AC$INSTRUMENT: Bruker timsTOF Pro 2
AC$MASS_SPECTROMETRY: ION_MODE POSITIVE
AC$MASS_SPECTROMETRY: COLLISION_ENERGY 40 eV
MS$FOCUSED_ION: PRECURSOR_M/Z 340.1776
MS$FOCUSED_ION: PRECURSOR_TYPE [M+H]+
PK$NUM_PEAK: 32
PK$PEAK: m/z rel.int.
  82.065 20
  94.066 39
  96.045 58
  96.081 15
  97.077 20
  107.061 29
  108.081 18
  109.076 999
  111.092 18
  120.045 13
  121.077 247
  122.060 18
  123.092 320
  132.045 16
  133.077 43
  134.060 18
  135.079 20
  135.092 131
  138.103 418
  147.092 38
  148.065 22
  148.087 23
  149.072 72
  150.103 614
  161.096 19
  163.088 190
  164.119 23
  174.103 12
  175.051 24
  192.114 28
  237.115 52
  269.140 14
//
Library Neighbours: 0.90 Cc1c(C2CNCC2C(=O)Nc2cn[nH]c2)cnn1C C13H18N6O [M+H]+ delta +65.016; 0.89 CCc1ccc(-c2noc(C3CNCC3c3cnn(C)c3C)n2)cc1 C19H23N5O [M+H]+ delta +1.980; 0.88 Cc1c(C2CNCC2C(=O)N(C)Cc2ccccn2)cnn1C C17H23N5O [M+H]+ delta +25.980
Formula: C18H21N5O2
Smiles: COc1ccccc1-c1noc(C2CNCC2c2cnn(C)c2C)n1
